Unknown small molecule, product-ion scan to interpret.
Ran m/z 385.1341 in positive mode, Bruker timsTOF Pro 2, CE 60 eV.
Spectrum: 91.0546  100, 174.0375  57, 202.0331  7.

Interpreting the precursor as [M+H]+ gives M = 385.1341 - 1.0073, i.e. 384.1268 Da.
Taking C19H20N4O3S from the 133 candidates at 10 ppm (+3.2 ppm error, RDBE 12).
MS2 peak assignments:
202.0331 C11H8NOS+, loss of C8H13N3O2
174.0375 C10H8NS+, loss of C9H13N3O3
91.0546 C7H7+, loss of C12H14N4O3S; benzyl/tropylium
Matched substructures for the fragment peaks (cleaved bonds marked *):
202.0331 *C(=O)c1cnc(Cc2ccccc2)s1
174.0375 *c1cnc(Cc2ccccc2)s1
91.0546 *Cc1ccccc1
Structure: COC1CC(c2nnc(C)o2)N(C(=O)c2cnc(Cc3ccccc3)s2)C1 (C19H20N4O3S).
